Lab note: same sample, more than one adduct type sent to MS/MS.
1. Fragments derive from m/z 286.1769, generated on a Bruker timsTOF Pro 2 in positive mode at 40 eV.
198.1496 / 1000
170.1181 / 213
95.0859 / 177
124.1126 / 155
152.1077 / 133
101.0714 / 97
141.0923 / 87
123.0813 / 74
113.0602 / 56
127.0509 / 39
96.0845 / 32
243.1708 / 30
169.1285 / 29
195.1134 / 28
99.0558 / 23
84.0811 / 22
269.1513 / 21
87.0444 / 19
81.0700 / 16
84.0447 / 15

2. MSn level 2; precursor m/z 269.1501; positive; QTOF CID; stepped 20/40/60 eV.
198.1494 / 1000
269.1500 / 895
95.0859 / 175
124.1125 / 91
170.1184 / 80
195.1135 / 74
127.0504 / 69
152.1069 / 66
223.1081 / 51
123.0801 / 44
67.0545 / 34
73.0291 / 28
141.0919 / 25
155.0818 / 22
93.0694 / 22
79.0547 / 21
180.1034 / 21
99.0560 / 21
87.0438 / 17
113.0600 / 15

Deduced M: 285.1696 from 286.1769 as [M+H]+, 285.1694 from 269.1501 as [M+H-NH3]+.
FORMULA	C13H23N3O4
FRAGMENTS	from the [M+H]+ precursor, 198.1496 C11H20NO2+; 170.1181 C9H16NO2+; 152.1077 C9H14NO+; 124.1126 C8H14N+; 95.0859 C7H11+
SMILES	CCOC(=O)C1CCC(C)N(CC(=O)NC(N)=O)C1C
NAME	rac-ethyl (2R,3R,6S)-1-[2-(carbamoylamino)-2-oxoethyl]-2,6-dimethylpiperidine-3-carboxylate
